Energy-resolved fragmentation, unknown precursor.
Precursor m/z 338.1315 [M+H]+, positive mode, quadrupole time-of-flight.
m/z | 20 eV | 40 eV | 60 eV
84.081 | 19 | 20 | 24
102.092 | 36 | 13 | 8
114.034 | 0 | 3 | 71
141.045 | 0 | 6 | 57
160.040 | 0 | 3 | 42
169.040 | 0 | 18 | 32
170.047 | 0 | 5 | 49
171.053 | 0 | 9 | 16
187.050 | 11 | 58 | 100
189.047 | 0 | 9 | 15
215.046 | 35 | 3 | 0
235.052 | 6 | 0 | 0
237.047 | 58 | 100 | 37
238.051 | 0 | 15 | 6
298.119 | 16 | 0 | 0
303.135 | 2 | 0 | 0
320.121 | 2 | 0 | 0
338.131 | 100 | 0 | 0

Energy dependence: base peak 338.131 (C16H18F2N3O3+) at low CE -> 187.050 (C10H7N2O2+) at high CE.
1. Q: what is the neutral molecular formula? C16H17F2N3O3
2. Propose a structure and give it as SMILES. O=C(c1c[nH]nc1-c1cccc(OC(F)F)c1)N1CCC(O)CC1
